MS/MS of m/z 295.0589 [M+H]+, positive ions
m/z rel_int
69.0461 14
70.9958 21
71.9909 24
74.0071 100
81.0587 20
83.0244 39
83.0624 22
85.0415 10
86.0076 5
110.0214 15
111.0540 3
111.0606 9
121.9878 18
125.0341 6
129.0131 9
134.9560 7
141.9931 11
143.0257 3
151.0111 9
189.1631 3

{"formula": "C8H9F3N6OS", "smiles": "n1nc(SC(C)c2nc(C)no2)n(CC(F)(F)F)n1", "instrument": "Bruker timsTOF Pro 2", "collision_energy": "60 eV", "ccs": "154.5"}
